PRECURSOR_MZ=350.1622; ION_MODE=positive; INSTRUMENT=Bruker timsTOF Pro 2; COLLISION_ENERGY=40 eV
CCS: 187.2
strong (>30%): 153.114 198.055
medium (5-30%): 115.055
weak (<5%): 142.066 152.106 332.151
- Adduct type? [M+H]+
- Monoisotopic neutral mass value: 349.1539
- Looking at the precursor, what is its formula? C19H20N5O2+
- Write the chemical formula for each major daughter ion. 332.151 C19H18N5O+; 198.055 C12H8NO2+; 153.114 C7H13N4+; 142.066 C10H8N+
- Which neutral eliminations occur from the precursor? H2O (water) to 332.151
- Give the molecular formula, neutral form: C19H19N5O2
- What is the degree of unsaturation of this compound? 13
- Which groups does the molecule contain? amide; benzene ring; pyridine
- Best-matching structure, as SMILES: CCc1nnc2n1CCN(C(=O)c1ccc(-c3ccccc3)[nH]c1=O)C2
